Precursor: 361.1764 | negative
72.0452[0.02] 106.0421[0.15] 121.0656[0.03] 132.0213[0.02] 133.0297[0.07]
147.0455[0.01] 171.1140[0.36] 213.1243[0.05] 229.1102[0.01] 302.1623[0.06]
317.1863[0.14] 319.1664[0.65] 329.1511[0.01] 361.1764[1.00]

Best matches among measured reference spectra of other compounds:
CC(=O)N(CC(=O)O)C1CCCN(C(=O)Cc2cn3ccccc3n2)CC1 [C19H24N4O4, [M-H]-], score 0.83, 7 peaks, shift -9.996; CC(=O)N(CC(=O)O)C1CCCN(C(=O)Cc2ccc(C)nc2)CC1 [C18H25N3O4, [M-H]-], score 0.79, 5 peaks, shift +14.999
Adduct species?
[M-H]-
What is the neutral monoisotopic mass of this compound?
362.1842
Which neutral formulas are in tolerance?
C19H26N2O5 (-1.4 ppm), C12H26N8O3S (-3.3 ppm), C12H23F5N6O (-4.6 ppm), C14H26N4O7 (+9.7 ppm), C25H27Cl (+9.8 ppm); 56 CHNOPSFCl formulas within 10 ppm
Molecular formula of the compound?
C19H26N2O5
Exercise: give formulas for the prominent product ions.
319.1664 C17H23N2O4-; 171.1140 C8H15N2O2-; 106.0421 C7H6O-
Substructure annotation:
carboxylic acid, amide, methoxy, benzene ring
What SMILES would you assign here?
COc1ccccc1CC(=O)N1CCCC(N(CC(=O)O)C(C)=O)CC1
Which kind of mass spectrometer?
Bruker timsTOF Pro 2
CE:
20/40/60 eV combined
CCS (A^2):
191.2
